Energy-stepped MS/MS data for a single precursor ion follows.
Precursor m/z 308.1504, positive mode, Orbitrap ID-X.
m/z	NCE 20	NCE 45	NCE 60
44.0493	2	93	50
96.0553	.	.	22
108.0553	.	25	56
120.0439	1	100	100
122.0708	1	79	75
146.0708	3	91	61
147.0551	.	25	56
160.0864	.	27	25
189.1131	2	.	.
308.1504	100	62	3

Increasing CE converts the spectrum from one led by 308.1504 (C17H18N5O+) to one led by 120.0439 (C7H6NO+).
1. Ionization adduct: [M+H]+
2. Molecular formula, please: C17H17N5O
3. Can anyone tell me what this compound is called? 2-[5-(pyrimidin-2-yl)-octahydropyrrolo[3,4-c]pyrrol-2-yl]-1,3-benzoxazole
4. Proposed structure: c1cnc(N2CC3CN(c4nc5ccccc5o4)CC3C2)nc1
